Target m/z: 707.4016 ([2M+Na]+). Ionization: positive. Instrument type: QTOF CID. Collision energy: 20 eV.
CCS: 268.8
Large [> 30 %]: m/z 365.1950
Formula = C19H26N4O2
Fragments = 365.1950 C19H26N4NaO2+
